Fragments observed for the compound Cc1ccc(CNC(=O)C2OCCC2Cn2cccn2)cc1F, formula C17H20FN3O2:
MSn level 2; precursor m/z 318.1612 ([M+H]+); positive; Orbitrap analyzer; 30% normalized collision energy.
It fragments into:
0-5%: 179.082 [C9H11N2O2+] | 5-30%: 128.070 [C6H10NO2+],151.086 [C8H11N2O+] | 30-100%: 83.049 [C5H7O+],123.060 [C8H8F+],250.124 [C14H17FNO2+]
